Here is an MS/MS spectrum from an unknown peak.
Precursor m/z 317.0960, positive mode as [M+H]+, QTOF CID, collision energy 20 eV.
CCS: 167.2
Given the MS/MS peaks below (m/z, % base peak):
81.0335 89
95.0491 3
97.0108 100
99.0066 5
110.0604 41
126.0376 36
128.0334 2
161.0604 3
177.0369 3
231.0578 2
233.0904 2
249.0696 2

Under [M+H]+, neutral M equals 317.0960 - 1.0073 = 316.0887 Da.
64 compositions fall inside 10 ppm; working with C16H16N2O3S (+1.8 ppm; RDBE 10).
Working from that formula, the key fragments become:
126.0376 C6H8NS+, loss of C10H9NO3
110.0604 C6H8NO+, loss of C10H9NO2S
97.0108 C5H5S+, loss of C11H12N2O3
81.0335 C5H5O+, loss of C11H12N2O2S
Substructure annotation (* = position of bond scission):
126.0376 *CN(*)Cc1cccs1
110.0604 *CN(*)Cc1ccco1
97.0108 *Cc1cccs1
The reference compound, O=C(NCc1ccco1)N(Cc1ccco1)Cc1cccs1, has the formula C16H16N2O3S.
